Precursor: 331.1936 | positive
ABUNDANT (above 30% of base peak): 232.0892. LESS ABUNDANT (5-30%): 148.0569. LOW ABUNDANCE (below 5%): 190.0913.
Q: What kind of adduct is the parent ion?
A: [M+H]+
Q: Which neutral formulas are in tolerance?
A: C18H23FN4O (+2.2 ppm), C18H31FS2 (+3.6 ppm), C10H27FN6O3S (+4.2 ppm), C19H32Cl2 (-5.4 ppm), C15H27FN4OS (-8.0 ppm); 29 CHNOPSFCl formulas within 10 ppm
Q: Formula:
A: C18H23FN4O
Q: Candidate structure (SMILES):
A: Cc1nccn1-c1ccc(CNC(=O)N2CCCC(C)C2)cc1F
Q: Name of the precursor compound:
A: N-{[3-fluoro-4-(2-methyl-1H-imidazol-1-yl)phenyl]methyl}-3-methylpiperidine-1-carboxamide
Q: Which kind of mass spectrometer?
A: Bruker timsTOF Pro 2
Q: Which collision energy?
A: 40 eV
Q: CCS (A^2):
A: 189.2
